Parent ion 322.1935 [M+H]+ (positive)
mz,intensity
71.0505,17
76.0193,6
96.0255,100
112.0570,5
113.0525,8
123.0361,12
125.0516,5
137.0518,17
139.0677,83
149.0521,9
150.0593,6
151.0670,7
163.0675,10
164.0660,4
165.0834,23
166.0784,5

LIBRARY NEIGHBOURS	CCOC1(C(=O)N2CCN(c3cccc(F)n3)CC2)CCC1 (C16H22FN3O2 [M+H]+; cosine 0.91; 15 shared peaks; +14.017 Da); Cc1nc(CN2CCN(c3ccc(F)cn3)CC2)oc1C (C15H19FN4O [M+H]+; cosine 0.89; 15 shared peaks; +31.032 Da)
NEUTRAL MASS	321.1853
CANDIDATE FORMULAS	C17H24FN3O2 (+3.0 ppm), C12H24F5N3O (+7.1 ppm), C10H21F2N9O (+7.8 ppm); 19 CHNOPSFCl formulas within 10 ppm
FORMULA	C17H24FN3O2
FRAGMENTS	165.0834 C9H10FN2+, 163.0675 C9H8FN2+, 149.0521 C8H6FN2+, 139.0677 C7H8FN2+, 137.0518 C7H6FN2+, 123.0361 C6H4FN2+, 96.0255 C5H3FN+, 71.0505 C4H7O+
SMILES	C1(OC(C)C)(C(=O)N2CCN(c3cccc(F)n3)CC2)CCC1
INSTRUMENT	Bruker timsTOF Pro 2
COLLISION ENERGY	60 eV
CCS	175.7
